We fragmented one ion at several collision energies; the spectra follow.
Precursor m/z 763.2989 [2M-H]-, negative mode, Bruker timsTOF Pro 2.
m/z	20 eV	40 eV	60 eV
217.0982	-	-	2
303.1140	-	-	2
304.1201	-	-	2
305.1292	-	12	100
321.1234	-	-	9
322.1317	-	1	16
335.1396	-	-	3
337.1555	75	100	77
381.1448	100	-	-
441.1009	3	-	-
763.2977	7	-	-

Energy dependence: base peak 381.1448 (C21H21N2O5-) at low CE -> 305.1292 (C19H17N2O2-) at high CE.
fragments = 381.1448 C21H21N2O5-, 337.1555 C20H21N2O3-, 305.1292 C19H17N2O2-
formula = C21H22N2O5
smiles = COc1ccc(C(=O)N2CCCC2)cc1NC(=O)c1cccc(CC(=O)O)c1
